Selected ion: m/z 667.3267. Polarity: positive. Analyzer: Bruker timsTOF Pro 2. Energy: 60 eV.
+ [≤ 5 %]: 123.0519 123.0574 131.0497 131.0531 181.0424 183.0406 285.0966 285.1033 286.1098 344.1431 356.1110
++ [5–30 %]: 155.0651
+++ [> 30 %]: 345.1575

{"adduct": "[2M+Na]+", "neutral_mass": "322.1681", "formula": "C20H22N2O2", "fragments": "345.1575 C20H22N2NaO2+", "smiles": "CC1CC(C(=O)Nc2ccccc2Cc2ccccc2)CC(=O)N1"}
